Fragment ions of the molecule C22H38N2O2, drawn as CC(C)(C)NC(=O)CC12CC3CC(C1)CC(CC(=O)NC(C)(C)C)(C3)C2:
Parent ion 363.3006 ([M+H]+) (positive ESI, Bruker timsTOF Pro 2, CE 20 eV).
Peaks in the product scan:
30-100% at m/z 363.3010 [C22H39N2O2+]; 307.2387 [C18H31N2O2+]; 290.2118 [C18H28NO2+].
5-30% at m/z 74.0965 [C4H12N+]; 248.2014 [C16H26NO+]; 251.1758 [C14H23N2O2+]; 234.1493 [C14H20NO2+].
CCS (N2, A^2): 194.4
